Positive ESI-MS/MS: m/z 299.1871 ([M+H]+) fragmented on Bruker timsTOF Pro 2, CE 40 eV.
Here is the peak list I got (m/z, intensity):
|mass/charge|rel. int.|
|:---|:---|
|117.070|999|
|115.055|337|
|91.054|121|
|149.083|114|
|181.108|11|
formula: C17H22N4O
smiles: COC1CC(c2nc(C)n[nH]2)N(CC=Cc2ccccc2)C1
name: 5-[(2S,4R)-4-methoxy-1-(3-phenylprop-2-en-1-yl)pyrrolidin-2-yl]-3-methyl-1H-1,2,4-triazole
